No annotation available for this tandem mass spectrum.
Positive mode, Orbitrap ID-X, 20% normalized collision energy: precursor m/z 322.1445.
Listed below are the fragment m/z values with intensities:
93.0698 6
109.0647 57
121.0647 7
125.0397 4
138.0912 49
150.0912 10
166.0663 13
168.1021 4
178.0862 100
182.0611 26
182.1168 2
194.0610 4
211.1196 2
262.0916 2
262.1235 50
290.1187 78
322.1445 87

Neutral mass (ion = [M+H]+): 322.1445 - 1.0073 = 321.1372 Da.
Got 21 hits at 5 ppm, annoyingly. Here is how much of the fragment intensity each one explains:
C17H20FNO4 -1.3 ppm, 100%
C11H21FN5O3P +1.9 ppm, 99%
C10H20FN7O2S -3.4 ppm, 99%
On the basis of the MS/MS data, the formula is C17H20FNO4 (-1.3 ppm; 8 rings and double bonds).
Fragment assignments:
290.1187 C16H17FNO3+, loss of methanol (CH4O)
262.1235 C15H17FNO2+, loss of C2H4O2
178.0862 C10H12NO2+, loss of C7H9FO2
138.0912 C8H12NO+, loss of C9H9FO3
109.0647 C7H9O+, loss of C10H12FNO3
The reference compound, COC(=O)C1CC12CCN(C(=O)COc1ccc(F)cc1)CC2, has the formula C17H20FNO4.
